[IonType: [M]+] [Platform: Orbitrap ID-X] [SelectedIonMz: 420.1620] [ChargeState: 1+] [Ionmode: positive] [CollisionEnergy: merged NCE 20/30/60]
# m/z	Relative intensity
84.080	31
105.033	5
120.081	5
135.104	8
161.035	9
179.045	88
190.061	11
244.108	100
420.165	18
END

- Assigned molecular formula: C23H24N4O2S
- Resolved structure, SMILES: c1(N2CCN(C(=O)CSc3ccc(-c4ccccc4OC)nn3)CC2)ccccc1
